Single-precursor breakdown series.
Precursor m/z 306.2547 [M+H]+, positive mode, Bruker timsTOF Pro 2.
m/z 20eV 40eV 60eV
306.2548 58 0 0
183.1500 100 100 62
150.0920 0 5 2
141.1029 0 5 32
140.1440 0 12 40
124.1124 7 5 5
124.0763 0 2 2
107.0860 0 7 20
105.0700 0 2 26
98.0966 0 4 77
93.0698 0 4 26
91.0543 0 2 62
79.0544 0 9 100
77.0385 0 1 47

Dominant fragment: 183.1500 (C10H19N2O+) at low energy, 79.0544 (C6H7+) at high energy.
Which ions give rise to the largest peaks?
183.1500 C10H19N2O+, 141.1029 C7H13N2O+, 140.1440 C9H18N+, 107.0860 C8H11+, 105.0700 C8H9+, 98.0966 C6H12N+, 93.0698 C7H9+, 91.0543 C7H7+
Suggest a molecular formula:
C18H31N3O
What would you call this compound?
N-[(1-propylpiperidin-4-yl)methyl]-2,3,3a,4,7,7a-hexahydro-1H-isoindole-2-carboxamide
Which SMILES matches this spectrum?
CCCN1CCC(CNC(=O)N2CC3CC=CCC3C2)CC1
